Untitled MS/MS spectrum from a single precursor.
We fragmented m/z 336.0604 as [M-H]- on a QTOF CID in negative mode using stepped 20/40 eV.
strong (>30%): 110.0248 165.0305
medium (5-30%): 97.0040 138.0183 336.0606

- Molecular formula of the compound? C15H10F3N3O3
- SMILES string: n1oc(CNC(=O)c2ccco2)nc1-c1cccc(C(F)(F)F)c1
